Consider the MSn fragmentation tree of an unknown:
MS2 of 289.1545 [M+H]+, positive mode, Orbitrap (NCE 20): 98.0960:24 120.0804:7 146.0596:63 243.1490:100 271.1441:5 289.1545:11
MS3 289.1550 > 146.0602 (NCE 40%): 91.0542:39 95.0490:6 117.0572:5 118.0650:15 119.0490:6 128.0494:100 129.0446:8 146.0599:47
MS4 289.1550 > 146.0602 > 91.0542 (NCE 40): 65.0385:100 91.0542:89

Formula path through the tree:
C16H21N2O3+ -(C7H13NO2)-> C9H8NO+ -(C2HNO)-> C7H7+
{"formula": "C16H20N2O3", "smiles": "O=C(NC1(C(=O)O)CCCCC1)N1CCc2ccccc21"}
